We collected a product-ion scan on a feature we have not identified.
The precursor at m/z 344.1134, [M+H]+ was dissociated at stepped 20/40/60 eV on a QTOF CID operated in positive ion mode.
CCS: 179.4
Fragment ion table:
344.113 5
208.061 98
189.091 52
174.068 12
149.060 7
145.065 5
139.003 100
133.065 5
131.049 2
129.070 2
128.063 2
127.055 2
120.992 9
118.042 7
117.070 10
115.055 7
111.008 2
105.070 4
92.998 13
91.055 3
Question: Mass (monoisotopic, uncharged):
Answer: 343.1056
Question: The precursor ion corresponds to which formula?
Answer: C18H18NO6+
Question: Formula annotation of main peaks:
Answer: 208.061 C10H10NO4+, 189.091 C12H13O2+, 139.003 C6H3O4+
Question: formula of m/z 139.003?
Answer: C6H3O4+
Question: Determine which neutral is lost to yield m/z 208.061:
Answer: C8H8O2
Question: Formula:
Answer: C18H17NO6
Question: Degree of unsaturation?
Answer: 11
Question: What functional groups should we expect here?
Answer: carboxylic acid, amide, benzene ring, pyrrolidine, furan
Question: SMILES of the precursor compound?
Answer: o1cc(C(=O)O)cc1C(=O)N1CCCC1c1ccc2c(c1)OCCO2
Question: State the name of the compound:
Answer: 5-[2-(2,3-dihydro-1,4-benzodioxin-6-yl)pyrrolidine-1-carbonyl]furan-3-carboxylic acid
